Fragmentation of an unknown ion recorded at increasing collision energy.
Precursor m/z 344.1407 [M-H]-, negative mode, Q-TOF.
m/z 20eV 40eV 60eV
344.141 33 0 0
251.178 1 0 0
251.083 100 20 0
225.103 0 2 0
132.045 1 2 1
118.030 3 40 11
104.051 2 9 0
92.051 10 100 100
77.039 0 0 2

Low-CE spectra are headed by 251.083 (C15H11N2O2-); high-CE spectra are headed by 92.051 (C6H6N-).
- For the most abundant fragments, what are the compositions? 251.083 C15H11N2O2-, 118.030 C7H4NO-, 92.051 C6H6N-
- Molecular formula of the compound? C21H19N3O2
- Name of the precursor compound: N-benzyl-3-[2-(pyridin-3-yl)acetamido]benzamide
- SMILES: c1ccc(CC(=O)Nc2cccc(C(=O)NCc3ccccc3)c2)cn1
